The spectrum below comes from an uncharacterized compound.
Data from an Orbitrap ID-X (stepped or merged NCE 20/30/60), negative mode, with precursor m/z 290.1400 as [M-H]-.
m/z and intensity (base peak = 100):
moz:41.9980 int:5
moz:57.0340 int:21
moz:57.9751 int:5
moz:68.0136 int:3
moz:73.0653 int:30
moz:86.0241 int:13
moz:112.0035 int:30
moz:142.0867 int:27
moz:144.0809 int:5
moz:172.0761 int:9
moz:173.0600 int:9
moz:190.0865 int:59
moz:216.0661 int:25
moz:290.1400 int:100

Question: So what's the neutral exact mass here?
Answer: 291.1471
Question: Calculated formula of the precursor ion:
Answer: C16H20NO4-
Question: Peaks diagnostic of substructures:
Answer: 41.9980 = cyanate
Question: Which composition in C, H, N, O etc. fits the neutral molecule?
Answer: C16H21NO4
Question: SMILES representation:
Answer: CC(C)(C)OC(=O)N1CC(c2ccccc2)CC1C(=O)O
